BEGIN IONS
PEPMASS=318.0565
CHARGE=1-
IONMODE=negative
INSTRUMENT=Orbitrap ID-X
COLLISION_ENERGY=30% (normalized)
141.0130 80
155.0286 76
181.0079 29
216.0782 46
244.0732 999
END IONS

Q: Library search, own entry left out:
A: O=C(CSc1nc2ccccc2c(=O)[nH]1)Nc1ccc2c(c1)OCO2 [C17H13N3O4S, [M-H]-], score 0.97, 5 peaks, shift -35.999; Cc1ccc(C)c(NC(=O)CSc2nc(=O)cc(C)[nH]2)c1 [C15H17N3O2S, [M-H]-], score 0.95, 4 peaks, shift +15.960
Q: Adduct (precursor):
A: [M-H]-
Q: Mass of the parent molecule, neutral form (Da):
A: 319.0627
Q: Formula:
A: C14H13N3O4S
Q: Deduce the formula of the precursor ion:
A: C14H12N3O4S-
Q: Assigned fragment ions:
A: 155.0286 C6H7N2OS-, 141.0130 C5H5N2OS-
Q: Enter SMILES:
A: Cc1cc(=O)nc(SCC(=O)Nc2ccc3c(c2)OCO3)[nH]1
